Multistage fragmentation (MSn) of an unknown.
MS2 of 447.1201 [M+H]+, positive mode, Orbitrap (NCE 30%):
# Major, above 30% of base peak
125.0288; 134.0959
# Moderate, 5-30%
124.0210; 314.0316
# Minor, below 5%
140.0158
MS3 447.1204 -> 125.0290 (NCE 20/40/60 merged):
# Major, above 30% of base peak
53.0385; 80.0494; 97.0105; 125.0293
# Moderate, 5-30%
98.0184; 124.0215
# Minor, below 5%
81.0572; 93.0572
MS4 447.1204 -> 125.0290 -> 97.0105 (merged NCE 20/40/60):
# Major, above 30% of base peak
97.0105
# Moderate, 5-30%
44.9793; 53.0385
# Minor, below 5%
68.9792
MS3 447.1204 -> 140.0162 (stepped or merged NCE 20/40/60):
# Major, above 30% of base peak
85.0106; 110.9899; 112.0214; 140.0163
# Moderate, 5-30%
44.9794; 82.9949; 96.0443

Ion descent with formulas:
C22H24FN2O3S2+ -(C16H17FNO3S)-> C6H7NS+ -(CH2N)-> C5H5S+
C22H24FN2O3S2+ -(C16H18FNO2S)-> C6H6NOS+
Formula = C22H23FN2O3S2
Smiles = COc1ccc(F)cc1S(=O)(=O)NCC(c1cccs1)N1CCc2ccccc2C1
